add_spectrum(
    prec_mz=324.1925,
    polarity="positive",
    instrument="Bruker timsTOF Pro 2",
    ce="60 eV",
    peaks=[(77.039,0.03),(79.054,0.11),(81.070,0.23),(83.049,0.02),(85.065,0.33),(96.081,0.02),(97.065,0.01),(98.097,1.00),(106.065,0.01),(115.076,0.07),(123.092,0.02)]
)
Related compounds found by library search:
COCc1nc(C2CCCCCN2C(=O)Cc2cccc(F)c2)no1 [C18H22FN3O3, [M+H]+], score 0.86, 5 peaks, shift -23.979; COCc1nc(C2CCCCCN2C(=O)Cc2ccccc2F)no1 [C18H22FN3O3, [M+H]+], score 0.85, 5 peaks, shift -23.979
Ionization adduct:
[M+H]+
Formula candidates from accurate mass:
C17H21N7 (-1.9 ppm), C16H25N3O4 (+2.2 ppm), C19H24F3N (-2.7 ppm), C15H30ClNO4 (-3.4 ppm); 23 CHNOPSFCl formulas within 10 ppm
Best-fit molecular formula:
C16H25N3O4
Substructure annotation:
amide, methoxy
Assigned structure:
C1CCCC(NC(C)=O)(c2noc(C3(OC)CCOCC3)n2)C1
Compound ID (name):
N-{1-[5-(4-methoxyoxan-4-yl)-1,2,4-oxadiazol-3-yl]cyclohexyl}acetamide
